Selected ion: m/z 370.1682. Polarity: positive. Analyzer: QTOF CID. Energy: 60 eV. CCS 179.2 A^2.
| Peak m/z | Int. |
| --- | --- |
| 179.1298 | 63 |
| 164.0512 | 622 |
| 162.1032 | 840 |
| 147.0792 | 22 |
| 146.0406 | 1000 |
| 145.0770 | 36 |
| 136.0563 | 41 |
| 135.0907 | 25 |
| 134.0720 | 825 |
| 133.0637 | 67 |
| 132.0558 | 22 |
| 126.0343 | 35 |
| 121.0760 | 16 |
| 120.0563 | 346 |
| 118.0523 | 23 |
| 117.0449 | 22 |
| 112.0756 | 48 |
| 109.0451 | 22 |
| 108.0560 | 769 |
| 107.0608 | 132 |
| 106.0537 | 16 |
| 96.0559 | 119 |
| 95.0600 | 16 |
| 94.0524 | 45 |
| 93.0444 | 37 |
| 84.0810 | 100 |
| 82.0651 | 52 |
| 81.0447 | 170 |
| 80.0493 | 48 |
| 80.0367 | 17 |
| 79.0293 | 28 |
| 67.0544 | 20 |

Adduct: [M+H]+
Formula: C19H20FN5O2
Precursor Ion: C19H21FN5O2+
Fragments: 164.0512 C9H7FNO+, 146.0406 C9H5FN+, 108.0560 C5H6N3+
Diagnostic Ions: 84.0810 = tetrahydropyridinium (piperidine type)
Name: 7-fluoro-2-oxo-N-[1-(pyridazin-3-yl)piperidin-3-yl]-1,2,3,4-tetrahydroquinoline-4-carboxamide
Smiles: O=C1CC(C(=O)NC2CCCN(c3cccnn3)C2)c2ccc(F)cc2N1
